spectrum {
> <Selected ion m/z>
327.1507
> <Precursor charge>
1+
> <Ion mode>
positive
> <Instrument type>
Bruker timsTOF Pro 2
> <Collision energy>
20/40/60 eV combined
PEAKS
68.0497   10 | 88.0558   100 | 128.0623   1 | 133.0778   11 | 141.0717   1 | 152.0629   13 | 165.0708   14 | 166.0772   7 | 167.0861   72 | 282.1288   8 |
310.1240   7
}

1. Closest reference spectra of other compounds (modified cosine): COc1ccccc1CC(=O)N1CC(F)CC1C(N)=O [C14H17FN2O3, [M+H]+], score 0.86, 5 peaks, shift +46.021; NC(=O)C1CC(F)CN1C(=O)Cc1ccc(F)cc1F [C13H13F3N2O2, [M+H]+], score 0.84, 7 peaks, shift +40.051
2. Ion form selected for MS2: [M+H]+
3. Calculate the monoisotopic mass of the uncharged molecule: 326.1431
4. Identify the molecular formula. C19H19FN2O2
5. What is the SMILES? NC(=O)C1CC(F)CN1C(=O)Cc1ccc(-c2ccccc2)cc1
